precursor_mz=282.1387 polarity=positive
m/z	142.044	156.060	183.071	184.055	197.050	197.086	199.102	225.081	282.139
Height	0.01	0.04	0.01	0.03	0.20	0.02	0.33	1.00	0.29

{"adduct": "[M+H]+", "candidate_formulas": "C12H19N5OS (+1.4 ppm), C9H20FN5O2S (-2.7 ppm), C11H23NO5S (+6.2 ppm), C14H17F2N3O (-9.1 ppm); 18 CHNOPSFCl formulas within 10 ppm", "formula": "C12H19N5OS", "precursor_ion": "C12H20N5OS+", "smiles": "Cc1nsc(N2CCCN(C(=O)NC3CC3)CC2)n1", "instrument": "Bruker timsTOF Pro 2", "collision_energy": "20 eV", "ccs": "155.9"}
